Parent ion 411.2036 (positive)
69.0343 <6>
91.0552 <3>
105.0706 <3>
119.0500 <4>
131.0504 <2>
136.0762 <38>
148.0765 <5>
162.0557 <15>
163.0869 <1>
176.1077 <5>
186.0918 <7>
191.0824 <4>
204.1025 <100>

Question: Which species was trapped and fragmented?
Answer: [M+H]+
Question: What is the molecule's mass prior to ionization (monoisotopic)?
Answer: 410.1954
Question: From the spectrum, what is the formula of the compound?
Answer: C22H26N4O4
Question: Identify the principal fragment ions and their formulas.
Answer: 204.1025 C12H14NO2+; 191.0824 C10H11N2O2+; 186.0918 C12H12NO+; 176.1077 C11H14NO+; 162.0557 C9H8NO2+; 148.0765 C9H10NO+; 136.0762 C8H10NO+; 69.0343 C4H5O+
Question: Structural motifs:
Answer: amide, lactam, urea, benzene ring
Question: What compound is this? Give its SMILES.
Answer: CCC1Oc2cc(C(C)NC(=O)NCc3ccc(CC(N)=O)cc3)ccc2NC1=O
Question: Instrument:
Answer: Bruker timsTOF Pro 2
Question: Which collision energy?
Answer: 40 eV
Question: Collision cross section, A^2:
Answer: 195.4
